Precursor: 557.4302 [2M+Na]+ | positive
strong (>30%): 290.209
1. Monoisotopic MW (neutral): 267.2198
2. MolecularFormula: C16H29NO2
3. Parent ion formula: C32H58N2NaO4+
4. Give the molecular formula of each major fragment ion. 290.209 C16H29NNaO2+
5. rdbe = 3
6. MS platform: Bruker timsTOF Pro 2
7. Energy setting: 20 eV
8. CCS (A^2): 250.6
